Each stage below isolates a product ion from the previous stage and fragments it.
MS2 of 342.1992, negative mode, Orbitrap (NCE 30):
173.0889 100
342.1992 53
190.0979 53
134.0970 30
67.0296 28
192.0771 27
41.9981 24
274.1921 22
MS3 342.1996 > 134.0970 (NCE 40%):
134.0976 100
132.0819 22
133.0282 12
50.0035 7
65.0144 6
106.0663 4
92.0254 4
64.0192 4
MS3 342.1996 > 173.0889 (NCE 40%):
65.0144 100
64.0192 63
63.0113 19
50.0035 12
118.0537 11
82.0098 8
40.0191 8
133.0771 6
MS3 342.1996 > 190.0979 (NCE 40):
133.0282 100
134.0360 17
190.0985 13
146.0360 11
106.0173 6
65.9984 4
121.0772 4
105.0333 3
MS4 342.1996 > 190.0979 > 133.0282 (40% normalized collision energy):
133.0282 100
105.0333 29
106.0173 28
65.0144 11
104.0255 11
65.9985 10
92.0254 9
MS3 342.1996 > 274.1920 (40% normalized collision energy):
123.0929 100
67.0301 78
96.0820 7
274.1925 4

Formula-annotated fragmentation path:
C17H26F2N3O2- -(C8H14F2N2O2)-> C9H12N-
C17H26F2N3O2- -(C9H15NO2)-> C8H11F2N2-
C17H26F2N3O2- -(C7H14F2O)-> C10H12N3O-
C17H26F2N3O2- -(CH2F2O)-> C16H24N3O-
{"adduct": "[M-H]-", "formula": "C17H27F2N3O2", "smiles": "CC(C)Cn1ncc(C(=O)NCC2(O)CCCCCC2)c1C(F)F"}
